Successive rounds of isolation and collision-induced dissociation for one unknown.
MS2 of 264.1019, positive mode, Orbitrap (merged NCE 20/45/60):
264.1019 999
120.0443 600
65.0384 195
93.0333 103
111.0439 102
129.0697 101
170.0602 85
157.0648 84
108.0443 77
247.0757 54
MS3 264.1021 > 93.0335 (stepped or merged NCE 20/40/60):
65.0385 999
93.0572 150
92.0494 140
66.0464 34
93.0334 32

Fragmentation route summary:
C17H14NO2+ -(C11H9NO)-> C6H5O+
Question: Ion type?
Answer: [M+H]+
Question: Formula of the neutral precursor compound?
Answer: C17H13NO2
Question: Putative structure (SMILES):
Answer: Oc1ccccc1N=Cc1c(O)ccc2ccccc12
Question: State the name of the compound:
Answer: HAMNO
